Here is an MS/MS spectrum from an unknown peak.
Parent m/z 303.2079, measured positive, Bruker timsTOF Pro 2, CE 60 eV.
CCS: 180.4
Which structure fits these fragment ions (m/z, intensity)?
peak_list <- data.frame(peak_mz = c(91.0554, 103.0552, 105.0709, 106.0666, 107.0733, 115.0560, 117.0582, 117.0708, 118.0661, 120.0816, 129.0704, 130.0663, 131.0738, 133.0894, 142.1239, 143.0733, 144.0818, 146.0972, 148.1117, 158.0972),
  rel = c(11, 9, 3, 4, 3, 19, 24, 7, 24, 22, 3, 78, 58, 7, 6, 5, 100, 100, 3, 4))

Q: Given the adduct [M+H]+, what is the neutral mass? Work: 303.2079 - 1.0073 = 302.2006 Da.
With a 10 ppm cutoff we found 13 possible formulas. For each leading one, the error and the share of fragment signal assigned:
C18H26N2O2 +4.0 ppm, 100%
C8H24F2N8O2 +5.3 ppm, 24%
C13H24F2N6 -8.0 ppm, 29%
C11H23FN8O +9.1 ppm, 34%
Most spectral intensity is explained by C18H26N2O2; it sits at +4.0 ppm with RDBE 7.
With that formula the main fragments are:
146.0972 C10H12N+, loss of C8H15NO2
144.0818 C10H10N+, loss of C8H17NO2
131.0738 C9H9N+, loss of C9H18NO2
130.0663 C9H8N+, loss of C9H19NO2
118.0661 C8H8N+, loss of C10H19NO2
Proposed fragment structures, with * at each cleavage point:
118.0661 *c1ccc(N(C)C)cc1
We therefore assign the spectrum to O1CCN(C(=O)C2(c3ccc(N(C)C)cc3)CC2)CC(C)C1, a compound of formula C18H26N2O2.
